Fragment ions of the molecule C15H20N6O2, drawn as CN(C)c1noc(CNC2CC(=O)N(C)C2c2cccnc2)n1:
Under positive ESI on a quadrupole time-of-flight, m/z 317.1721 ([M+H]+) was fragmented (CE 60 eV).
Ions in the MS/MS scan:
30-100% at m/z 91.055, 117.058 [C8H7N+], 118.065 [C8H8N+], 131.062 [C8H7N2+], 132.069 [C8H8N2+], 145.077 [C9H9N2+].
5-30% at m/z 92.052, 175.088 [C10H11N2O+].
